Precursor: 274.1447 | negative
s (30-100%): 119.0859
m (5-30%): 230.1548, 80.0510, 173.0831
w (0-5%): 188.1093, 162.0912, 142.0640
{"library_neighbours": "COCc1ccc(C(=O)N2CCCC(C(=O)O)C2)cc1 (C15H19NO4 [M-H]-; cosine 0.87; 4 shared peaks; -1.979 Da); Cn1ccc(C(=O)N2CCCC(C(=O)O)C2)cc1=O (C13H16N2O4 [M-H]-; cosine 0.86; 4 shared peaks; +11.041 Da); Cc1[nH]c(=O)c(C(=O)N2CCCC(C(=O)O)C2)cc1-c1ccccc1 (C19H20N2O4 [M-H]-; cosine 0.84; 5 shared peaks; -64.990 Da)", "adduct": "[M-H]-", "formula": "C16H21NO3", "smiles": "CC(C)c1cccc(C(=O)NC(CC2CC2)C(=O)O)c1", "instrument": "Bruker timsTOF Pro 2", "collision_energy": "40 eV", "ccs": "176.5"}
